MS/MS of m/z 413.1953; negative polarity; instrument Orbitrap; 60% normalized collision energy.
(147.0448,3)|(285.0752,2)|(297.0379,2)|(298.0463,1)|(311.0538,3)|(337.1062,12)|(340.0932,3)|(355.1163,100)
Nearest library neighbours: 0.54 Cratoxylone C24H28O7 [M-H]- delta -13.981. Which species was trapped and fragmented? [M-H]-. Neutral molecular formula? C24H30O6. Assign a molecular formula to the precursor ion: C24H29O6-. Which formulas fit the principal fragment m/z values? 355.1163 C20H19O6-; 337.1062 C20H17O5-. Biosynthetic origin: Polyketides / Phloroglucinols / Dimeric phloroglucinols. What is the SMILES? CC(C)C(=O)c1c(O)cc(O)c2c1OC1=C(C(=O)C(C)(C)C(=O)C1(C)C)C2C(C)C. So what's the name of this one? Myrtucommulone B. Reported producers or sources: Myrtus communis.
